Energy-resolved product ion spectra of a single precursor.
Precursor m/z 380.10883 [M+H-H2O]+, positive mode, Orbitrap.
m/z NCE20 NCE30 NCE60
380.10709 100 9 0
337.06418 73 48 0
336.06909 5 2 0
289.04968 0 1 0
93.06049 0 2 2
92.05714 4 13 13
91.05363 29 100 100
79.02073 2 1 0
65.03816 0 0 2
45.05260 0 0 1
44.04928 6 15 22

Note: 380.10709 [C17H22N3O3S2+] is the top peak at low CE, replaced by 91.05363 [C7H7+] once the energy is high.
fragments: 91.05363 C7H7+, 44.04928 C2H6N+
formula: C17H23N3O4S2
smiles: CCS(=O)(=O)c1nnc(NC(=O)C(C)Oc2cc(C)ccc2C(C)C)s1
